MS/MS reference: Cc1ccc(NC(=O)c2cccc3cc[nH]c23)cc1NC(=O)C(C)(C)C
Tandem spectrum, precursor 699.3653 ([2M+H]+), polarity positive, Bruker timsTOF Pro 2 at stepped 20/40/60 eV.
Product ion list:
Intense (above 30% of base peak)	144.045, 350.187
Moderate (5-30%)	233.129, 332.177
Faint (below 5%)	116.050, 118.065
